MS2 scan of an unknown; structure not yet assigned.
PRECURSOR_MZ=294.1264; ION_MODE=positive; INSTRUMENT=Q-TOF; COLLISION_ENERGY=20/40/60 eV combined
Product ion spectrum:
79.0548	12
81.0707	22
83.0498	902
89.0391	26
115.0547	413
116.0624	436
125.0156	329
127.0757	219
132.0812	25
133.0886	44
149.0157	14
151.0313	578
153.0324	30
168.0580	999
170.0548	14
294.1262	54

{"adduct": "[M+H]+", "formula": "C16H20ClNO2", "smiles": "O=C(CC1CCOCC1)NC1CC1c1ccc(Cl)cc1"}
